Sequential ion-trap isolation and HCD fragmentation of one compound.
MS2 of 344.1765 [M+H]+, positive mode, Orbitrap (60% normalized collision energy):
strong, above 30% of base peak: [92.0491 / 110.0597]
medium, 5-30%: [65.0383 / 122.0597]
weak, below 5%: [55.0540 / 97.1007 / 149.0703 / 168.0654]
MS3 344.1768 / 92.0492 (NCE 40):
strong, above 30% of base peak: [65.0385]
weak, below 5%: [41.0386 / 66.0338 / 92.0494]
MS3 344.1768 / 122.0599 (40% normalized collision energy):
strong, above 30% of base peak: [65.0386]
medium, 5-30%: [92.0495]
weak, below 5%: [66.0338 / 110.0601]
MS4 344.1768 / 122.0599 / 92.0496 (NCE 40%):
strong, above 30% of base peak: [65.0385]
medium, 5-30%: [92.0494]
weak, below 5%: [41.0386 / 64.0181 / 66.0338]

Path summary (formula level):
C19H23FN3O2+, minus C13H17FN2O2 gives C6H6N+
C19H23FN3O2+, minus C12H15FN2O gives C7H8NO+, minus CH2O gives C6H6N+
Question: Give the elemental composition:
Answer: C19H22FN3O2
Question: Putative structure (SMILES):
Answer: COc1cc(C)cnc1C(=O)N1CCN(c2cccc(F)c2)CC1C
